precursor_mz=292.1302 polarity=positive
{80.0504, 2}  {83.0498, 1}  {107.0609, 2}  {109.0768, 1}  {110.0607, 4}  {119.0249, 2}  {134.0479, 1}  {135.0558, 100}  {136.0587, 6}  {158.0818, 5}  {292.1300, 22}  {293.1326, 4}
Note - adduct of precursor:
[M+H]+
So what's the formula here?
C14H17N3O4
What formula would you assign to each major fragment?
158.0818 C7H12NO3+, 135.0558 C7H7N2O+, 110.0607 C6H8NO+
Identify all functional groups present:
carboxylic acid; urea; pyridine; pyrrolidine
Please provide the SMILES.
Cc1cnccc1NC(=O)N1CC2COCC2(C(=O)O)C1
Instrument:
Bruker timsTOF Pro 2
Which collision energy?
20/40/60 eV combined
